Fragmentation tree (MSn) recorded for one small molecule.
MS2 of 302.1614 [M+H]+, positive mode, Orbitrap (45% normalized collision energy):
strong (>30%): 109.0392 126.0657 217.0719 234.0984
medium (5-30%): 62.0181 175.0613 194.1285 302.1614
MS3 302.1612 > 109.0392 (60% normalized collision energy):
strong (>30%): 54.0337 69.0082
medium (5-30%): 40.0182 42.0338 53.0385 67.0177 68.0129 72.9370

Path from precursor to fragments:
C15H20N5O2+ -(C10H15N3O)-> C5H5N2O+
State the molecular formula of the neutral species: C15H19N5O2. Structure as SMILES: n1c(-n2ncc(C(=O)NC3CCCC3)c2C)[nH]c(C)cc1=O.
